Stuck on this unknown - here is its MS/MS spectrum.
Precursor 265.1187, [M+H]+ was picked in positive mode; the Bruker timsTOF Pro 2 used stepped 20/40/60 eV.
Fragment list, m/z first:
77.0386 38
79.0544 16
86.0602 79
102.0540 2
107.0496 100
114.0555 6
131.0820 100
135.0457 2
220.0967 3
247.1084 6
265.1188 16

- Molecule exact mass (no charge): 264.1110
- Give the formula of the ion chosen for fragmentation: C13H17N2O4+
- Major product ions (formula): 131.0820 C5H11N2O2+; 107.0496 C7H7O+; 86.0602 C4H8NO+; 79.0544 C6H7+; 77.0386 C6H5+
- Which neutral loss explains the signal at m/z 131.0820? C8H6O2
- Which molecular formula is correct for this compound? C13H16N2O4
- Groups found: amide; phenol; benzene ring; morpholine
- Structure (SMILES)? c1(O)ccccc1CC(=O)N1CCOC(C(N)=O)C1
